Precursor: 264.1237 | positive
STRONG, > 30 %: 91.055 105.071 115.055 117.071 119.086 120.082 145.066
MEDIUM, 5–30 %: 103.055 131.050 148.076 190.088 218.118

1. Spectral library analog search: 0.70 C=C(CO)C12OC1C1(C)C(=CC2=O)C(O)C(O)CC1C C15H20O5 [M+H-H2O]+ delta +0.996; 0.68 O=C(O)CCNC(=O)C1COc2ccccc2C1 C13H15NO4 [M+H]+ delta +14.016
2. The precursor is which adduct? [M+H]+
3. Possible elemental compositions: C14H17NO4 (+2.5 ppm), C7H14FN7O3 (+8.4 ppm), C5H16F3N7S (+9.2 ppm); 15 CHNOPSFCl formulas within 10 ppm
4. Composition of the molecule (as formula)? C14H17NO4
5. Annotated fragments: 120.082 C8H10N+; 119.086 C9H11+; 117.071 C9H9+; 105.071 C8H9+; 91.055 C7H7+
6. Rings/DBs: 7
7. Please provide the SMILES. c1cccc(C2(C)CC(=O)N(CC(O)CO)C2=O)c1
8. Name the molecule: 1-(2,3-dihydroxypropyl)-3-methyl-3-phenylpyrrolidine-2,5-dione
9. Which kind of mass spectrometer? Bruker timsTOF Pro 2
10. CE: 40 eV
11. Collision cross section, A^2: 158.8
